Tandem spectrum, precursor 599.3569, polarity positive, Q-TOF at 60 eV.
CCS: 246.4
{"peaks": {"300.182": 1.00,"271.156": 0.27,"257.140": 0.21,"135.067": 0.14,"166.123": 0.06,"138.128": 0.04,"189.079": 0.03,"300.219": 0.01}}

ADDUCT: [2M+H]+
FORMULA: C16H21N5O
SMILES: n1c(-c2nccc(C)n2)noc1C1CNCC12CCCCC2
